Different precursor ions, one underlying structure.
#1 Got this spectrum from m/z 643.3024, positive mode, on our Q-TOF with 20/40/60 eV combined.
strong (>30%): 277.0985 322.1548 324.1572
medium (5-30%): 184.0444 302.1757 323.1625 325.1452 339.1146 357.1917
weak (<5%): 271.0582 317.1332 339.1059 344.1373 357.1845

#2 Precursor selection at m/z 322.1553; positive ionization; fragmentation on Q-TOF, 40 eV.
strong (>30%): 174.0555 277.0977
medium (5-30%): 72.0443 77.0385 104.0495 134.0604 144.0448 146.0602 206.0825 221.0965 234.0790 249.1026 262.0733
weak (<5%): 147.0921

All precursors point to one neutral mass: 321.1476 from 643.3024 as [2M+H]+, 321.1480 from 322.1553 as [M+H]+.
Q: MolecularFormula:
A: C19H19N3O2
Q: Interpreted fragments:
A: from the [M+H]+ precursor, 277.0977 C17H13N2O2+, 262.0733 C16H10N2O2+, 234.0790 C15H10N2O+, 77.0385 C6H5+, 72.0443 C3H6NO+
Q: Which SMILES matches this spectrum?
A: c1ccccc1-n1cc(C(=O)N(C)C)c(-c2ccc(OC)cc2)n1
